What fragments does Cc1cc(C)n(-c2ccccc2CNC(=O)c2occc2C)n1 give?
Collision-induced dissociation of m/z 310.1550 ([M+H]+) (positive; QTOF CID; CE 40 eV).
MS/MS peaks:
# M/Z	Intensity	label
185.1081	100	C12H13N2+
184.0997	3	C12H12N2+
170.0844	17	C11H10N2+
169.0785	7	C11H9N2+
168.0817	11	C12H10N+
167.0735	6	C12H9N+
158.0969	5	C11H12N+
144.0814	18
143.0733	9
141.0706	4
130.0653	3
127.0547	3
117.0706	5
115.0547	2
109.0290	8	C6H5O2+
CCS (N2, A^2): 171.8
